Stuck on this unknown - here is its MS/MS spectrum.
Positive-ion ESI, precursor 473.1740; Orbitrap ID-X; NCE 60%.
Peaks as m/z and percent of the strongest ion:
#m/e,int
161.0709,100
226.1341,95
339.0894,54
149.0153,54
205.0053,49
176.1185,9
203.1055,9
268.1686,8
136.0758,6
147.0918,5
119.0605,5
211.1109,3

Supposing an [M+H]+ ion, M works out to 473.1740 - 1.0073 = 472.1667 Da.
Mass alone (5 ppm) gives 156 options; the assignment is C27H25ClN4O2, error +0.3 ppm, RDBE 17.
Given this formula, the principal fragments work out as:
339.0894 C19H16ClN2O2+, loss of C8H10N2
226.1341 C14H16N3+, loss of C13H10ClNO2
205.0053 C11H6ClO2+, loss of C16H20N4
176.1185 C10H14N3+, loss of C17H12ClNO2
149.0153 C9H6Cl+, loss of C18H20N4O2
Matched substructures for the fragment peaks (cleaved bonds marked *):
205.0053 *C(=O)c1ccc(-c2ccc(Cl)cc2)o1
176.1185 *N(*)c1ccc(N2CCNCC2)cc1
State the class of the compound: Benzenoids > Benzene and substituted derivatives > Anilides
Compound: MK2-IN-1. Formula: C27H25ClN4O2. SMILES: O=C(c1ccc(-c2ccc(Cl)cc2)o1)N(Cc1ccccn1)c1ccc(N2CCNCC2)cc1.
